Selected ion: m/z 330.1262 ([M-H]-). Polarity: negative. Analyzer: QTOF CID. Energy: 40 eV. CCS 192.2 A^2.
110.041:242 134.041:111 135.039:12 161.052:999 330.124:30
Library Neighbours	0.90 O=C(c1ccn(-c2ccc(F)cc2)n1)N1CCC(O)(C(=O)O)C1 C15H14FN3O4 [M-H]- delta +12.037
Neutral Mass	331.1332
Candidate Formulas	C17H18FN3O3 (+0.8 ppm), C10H24ClFN5O2P (-1.6 ppm), C9H23ClFN7OS (-6.8 ppm), C25H17N (-7.9 ppm), C15H17F4N3O (+8.2 ppm); 54 CHNOPSFCl formulas within 10 ppm
Formula	C17H18FN3O3
Groups	carboxylic acid, amide, benzene ring, piperidine, pyrazole, aryl fluoride
Smiles	CC1CC(C(=O)O)CCN1C(=O)c1ccn(-c2ccc(F)cc2)n1
